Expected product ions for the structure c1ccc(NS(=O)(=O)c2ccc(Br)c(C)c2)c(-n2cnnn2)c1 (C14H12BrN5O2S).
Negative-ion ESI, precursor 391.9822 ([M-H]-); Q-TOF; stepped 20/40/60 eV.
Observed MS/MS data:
|mz|Relative intensity|
|---:|---:|
|78.919|51|
|168.966|26|
|184.961|3|
|232.927|100|
|300.015|5|
|363.976|6|
|391.983|11|
